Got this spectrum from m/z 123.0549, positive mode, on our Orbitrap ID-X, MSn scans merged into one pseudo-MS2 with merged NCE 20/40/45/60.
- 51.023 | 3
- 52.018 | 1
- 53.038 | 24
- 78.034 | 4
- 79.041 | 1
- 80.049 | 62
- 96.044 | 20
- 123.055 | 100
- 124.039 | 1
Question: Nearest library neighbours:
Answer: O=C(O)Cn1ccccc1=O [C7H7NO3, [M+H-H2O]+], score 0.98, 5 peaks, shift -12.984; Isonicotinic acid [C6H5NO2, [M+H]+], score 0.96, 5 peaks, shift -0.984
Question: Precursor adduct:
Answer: [M+H]+
Question: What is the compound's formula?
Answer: C6H6N2O
Question: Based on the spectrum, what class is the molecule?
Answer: Organoheterocyclic compounds > Pyridines and derivatives > Pyridinecarboxylic acids and derivatives
Question: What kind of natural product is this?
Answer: Alkaloids; Nicotinic acid alkaloids; Pyridine alkaloids
Question: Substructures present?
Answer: amide; pyridine
Question: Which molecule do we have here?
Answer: nicotinamide
Question: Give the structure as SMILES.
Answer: NC(=O)c1cccnc1
